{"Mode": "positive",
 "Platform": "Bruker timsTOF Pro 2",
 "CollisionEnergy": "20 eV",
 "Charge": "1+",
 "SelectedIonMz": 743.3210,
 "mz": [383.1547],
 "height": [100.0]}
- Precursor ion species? [2M+Na]+
- Formula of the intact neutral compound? C20H22F2N2O2
